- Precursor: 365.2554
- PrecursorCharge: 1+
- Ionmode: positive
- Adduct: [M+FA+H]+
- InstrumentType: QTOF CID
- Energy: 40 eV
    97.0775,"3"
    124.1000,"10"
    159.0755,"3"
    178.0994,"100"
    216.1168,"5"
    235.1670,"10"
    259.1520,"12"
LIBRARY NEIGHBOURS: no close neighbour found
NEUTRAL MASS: 318.2420
FORMULA: C18H30N4O
FRAGMENTS: 178.0994 C9H12N3O+, 124.1000 C7H12N2+, 97.0775 C5H9N2+
SMILES: CC(C)(C)n1nc(C2CC2)cc1C(=O)NCCN1CCCCC1
